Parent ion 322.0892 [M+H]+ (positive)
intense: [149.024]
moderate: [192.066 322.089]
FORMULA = C16H13F2NO4
PRECURSOR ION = C16H14F2NO4+
SMILES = O=C(O)c1cccc(C(=O)NCCOc2ccc(F)cc2F)c1
INSTRUMENT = Bruker timsTOF Pro 2
COLLISION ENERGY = 20 eV
CCS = 174.7
